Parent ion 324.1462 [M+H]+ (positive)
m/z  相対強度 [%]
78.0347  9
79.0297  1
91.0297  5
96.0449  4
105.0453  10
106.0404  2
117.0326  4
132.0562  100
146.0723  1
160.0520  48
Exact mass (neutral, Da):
323.1382
Empirical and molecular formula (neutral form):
C17H17N5O2
How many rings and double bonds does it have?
12
Structural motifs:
amide; pyridine; pyrrolidine; pyrazole
In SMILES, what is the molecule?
Cn1ncc2cc(C(=O)N3CCC(Oc4ccccn4)C3)cnc21
Instrument:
Bruker timsTOF Pro 2
CE:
60 eV
Collision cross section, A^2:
175.0
